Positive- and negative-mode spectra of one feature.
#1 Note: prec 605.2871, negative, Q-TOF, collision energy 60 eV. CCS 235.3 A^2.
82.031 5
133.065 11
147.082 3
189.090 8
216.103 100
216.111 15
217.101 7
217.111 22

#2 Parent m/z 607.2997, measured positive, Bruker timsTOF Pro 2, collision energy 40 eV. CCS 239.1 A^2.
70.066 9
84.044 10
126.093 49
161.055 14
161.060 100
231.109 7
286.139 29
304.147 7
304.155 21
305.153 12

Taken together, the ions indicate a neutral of 303.1472 from 605.2871 as [2M-H]-, 303.1462 from 607.2997 as [2M+H]+.
1. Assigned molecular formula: C17H21NO4
2. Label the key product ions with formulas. from the [2M-H]- precursor, 216.103 C13H14NO2-, 147.082 C10H11O-, 133.065 C9H9O-, 82.031 C4H4NO-
3. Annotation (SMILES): C1Cc2cc(C(=O)N(CC(C)C(=O)O)C3CC3)ccc2CO1
